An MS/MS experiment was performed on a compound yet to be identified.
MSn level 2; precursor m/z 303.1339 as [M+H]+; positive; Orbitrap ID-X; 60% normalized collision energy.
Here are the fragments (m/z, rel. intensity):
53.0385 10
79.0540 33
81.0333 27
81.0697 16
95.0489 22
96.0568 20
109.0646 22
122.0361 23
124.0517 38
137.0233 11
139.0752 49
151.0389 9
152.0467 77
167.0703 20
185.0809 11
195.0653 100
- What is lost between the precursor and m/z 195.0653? C6H8N2
- Which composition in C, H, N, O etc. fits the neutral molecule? C16H18N2O4
- Predicted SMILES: COc1cc(C(=O)NCc2ccccn2)cc(OC)c1OC
